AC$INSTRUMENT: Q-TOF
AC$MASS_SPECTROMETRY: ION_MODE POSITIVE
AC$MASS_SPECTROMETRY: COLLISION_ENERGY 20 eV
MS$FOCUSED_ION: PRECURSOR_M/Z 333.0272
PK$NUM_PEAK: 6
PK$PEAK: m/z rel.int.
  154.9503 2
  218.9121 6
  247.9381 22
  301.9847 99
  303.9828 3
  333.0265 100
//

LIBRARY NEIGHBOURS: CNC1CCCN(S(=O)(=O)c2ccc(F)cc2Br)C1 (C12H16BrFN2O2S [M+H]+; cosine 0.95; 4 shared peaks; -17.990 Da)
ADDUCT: [M+H]+
NEUTRAL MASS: 332.0194
FORMULA: C12H17BrN2O2S
FRAGMENTS: 301.9847 C11H13BrNO2S+, 247.9381 C7H7BrNO2S+, 218.9121 C6H4BrO2S+
RDBE: 5
GROUPS: secondary amine; sulfonamide; benzene ring; piperidine; aryl bromide
SMILES: CNC1CCCN(S(=O)(=O)c2cccc(Br)c2)C1
NAME: 1-(3-bromobenzenesulfonyl)-N-methylpiperidin-3-amine
